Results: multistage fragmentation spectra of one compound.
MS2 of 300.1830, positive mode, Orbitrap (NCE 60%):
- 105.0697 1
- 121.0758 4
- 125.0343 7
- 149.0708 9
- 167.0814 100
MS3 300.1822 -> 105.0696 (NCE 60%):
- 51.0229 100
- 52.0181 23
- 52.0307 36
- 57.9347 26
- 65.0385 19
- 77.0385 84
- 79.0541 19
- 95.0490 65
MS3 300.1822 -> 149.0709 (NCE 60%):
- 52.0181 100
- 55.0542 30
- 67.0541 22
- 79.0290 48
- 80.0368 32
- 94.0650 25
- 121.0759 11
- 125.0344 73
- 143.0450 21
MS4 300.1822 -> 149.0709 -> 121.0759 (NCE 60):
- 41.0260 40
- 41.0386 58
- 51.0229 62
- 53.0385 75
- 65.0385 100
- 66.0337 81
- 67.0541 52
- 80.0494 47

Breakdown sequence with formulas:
C16H22N5O+ -(C8H13N3)-> C8H9N2O+ -(CO)-> C7H9N2+
Ionized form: [M+H]+
Empirical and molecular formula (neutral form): C16H21N5O
Tentative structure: O=C(c1cn2c(n1)CCCC2)N1CCC(c2ccn[nH]2)CC1
